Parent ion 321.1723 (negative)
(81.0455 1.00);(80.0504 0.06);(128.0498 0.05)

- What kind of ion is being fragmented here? [M-H]-
- Provide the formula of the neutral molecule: C19H22N4O
- What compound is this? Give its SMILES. Cc1cnn(CC2CCCN2C(=O)Cc2c[nH]c3ccccc23)c1
- State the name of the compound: 2-(1H-indol-3-yl)-1-{2-[(4-methyl-1H-pyrazol-1-yl)methyl]pyrrolidin-1-yl}ethan-1-one
- Instrument: Bruker timsTOF Pro 2
- Energy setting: 60 eV
- Collision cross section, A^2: 173.6
